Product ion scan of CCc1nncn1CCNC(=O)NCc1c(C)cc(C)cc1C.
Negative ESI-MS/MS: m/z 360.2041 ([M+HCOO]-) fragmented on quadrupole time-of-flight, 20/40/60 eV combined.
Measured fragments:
314.1987	37	C17H24N5O-
191.1181	6	C11H15N2O-
96.0568	100	C4H6N3-
81.0333	12
Ion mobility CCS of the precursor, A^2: 195.2
